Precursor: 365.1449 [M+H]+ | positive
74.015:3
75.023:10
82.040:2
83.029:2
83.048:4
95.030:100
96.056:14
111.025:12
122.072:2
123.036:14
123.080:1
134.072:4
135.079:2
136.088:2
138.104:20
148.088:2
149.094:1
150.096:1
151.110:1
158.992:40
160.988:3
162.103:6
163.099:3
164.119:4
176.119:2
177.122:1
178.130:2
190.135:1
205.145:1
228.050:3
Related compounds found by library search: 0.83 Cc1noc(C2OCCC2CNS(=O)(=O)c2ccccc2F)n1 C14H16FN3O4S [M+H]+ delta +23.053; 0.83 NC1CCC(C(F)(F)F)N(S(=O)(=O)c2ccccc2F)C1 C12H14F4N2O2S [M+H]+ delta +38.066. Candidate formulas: C17H21FN4O2S (+1.9 ppm), C9H26ClN6O5P (-4.0 ppm), C18H30Cl2OS (-5.0 ppm), C17H16N8O2 (-5.5 ppm); 100 CHNOPSFCl formulas within 10 ppm. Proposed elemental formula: C17H21FN4O2S. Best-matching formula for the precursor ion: C17H22FN4O2S+. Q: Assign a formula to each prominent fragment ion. 158.992 C6H4FO2S+, 96.056 C4H6N3+, 95.030 C6H4F+. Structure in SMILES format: O=S(=O)(c1ccccc1F)N1CCCC1c1nnc2n1CCCCC2. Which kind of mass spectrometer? Bruker timsTOF Pro 2. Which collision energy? 60 eV. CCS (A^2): 178.7.
